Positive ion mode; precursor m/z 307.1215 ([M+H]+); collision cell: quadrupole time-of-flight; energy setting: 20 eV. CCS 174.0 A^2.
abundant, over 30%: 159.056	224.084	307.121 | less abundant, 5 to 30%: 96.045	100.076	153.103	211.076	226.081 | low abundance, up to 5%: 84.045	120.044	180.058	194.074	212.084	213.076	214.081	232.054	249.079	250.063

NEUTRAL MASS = 306.1135
PRECURSOR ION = C16H20ClN2O2+
FRAGMENTS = 224.084 C12H15ClNO+, 159.056 C9H7N2O+, 96.045 C5H6NO+
DIAGNOSTIC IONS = 100.076 = methylene-morpholinium
FORMULA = C16H19ClN2O2
RDBE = 8
GROUPS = tertiary amine, benzene ring, morpholine, aryl chloride
SMILES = Cc1cnc(CN2CC(c3cccc(Cl)c3)OCC2C)o1
